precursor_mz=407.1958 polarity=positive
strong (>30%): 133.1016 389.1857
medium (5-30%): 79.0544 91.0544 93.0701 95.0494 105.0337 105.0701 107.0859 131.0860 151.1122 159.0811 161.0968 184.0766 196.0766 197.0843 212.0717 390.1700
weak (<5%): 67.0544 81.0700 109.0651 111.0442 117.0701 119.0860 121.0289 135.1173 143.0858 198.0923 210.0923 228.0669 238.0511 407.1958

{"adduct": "[M+H]+", "candidate_formulas": "C14H32F2N4O3S2 (+0.3 ppm), C14H32FN2O8P (+1.2 ppm), C24H26N2O4 (-1.8 ppm), C17H32ClN4O3P (-3.8 ppm), C16H33ClF2N2O3S (+4.1 ppm); 52 CHNOPSFCl formulas within 5 ppm", "formula": "C24H26N2O4", "fragments": "389.1857 C24H25N2O3+; 212.0717 C13H10NO2+; 159.0811 C11H11O+; 133.1016 C10H13+; 131.0860 C10H11+; 105.0701 C8H9+; 93.0701 C7H9+; 91.0544 C7H7+", "neutral_losses": "H2O (water) to 389.1857", "groups": "amide; alcohol; benzene ring", "smiles": "c1cc(Oc2ccc(NC(=O)C34CC5CC(CC(O)(C5)C3)C4)cc2)cc(C(N)=O)c1", "instrument": "Orbitrap ID-X", "collision_energy": "merged NCE 15/20/60"}
